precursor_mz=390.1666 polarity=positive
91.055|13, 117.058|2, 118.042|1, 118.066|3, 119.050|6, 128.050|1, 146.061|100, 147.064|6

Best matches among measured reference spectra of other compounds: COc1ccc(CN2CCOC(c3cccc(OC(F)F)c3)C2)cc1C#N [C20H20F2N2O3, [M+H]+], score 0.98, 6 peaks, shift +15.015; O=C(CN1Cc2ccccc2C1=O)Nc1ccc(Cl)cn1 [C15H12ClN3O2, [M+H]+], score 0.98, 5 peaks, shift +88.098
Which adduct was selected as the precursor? [M+H]+
What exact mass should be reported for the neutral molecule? 389.1587
Formulas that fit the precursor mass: C12H20F5N7O2 (-1.4 ppm), C19H23N3O6 (+1.6 ppm), C15H27F4N3S2 (+2.8 ppm), C17H20FN7O3 (-4.7 ppm), C15H29ClFNO7 (-6.0 ppm); 100 CHNOPSFCl formulas within 10 ppm
Assigned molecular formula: C19H23N3O6
Write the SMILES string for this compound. CC(=O)N(CC(=O)O)CC1CN(C(=O)CN2Cc3ccccc3C2=O)CCO1
Which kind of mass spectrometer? Bruker timsTOF Pro 2
Energy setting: 60 eV
Collision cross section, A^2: 185.5
